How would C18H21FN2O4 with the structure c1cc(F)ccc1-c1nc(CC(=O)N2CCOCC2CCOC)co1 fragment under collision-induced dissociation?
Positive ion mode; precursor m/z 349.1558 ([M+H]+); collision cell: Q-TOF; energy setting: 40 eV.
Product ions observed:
86.061 : 0.79 | 95.030 : 0.03 | 101.039 : 0.05 | 112.040 : 0.08 | 114.055 : 0.07 | 114.092 : 0.25 | 118.087 : 0.09 | 121.045 : 1.00 | 123.024 : 0.29 | 126.056 : 0.04 | 146.118 : 0.25 | 148.056 : 0.44 | 176.051 : 0.57 | 204.046 : 0.38 | 247.088 : 0.04 | 273.104 : 0.04 | 289.099 : 0.15 | 317.130 : 0.11
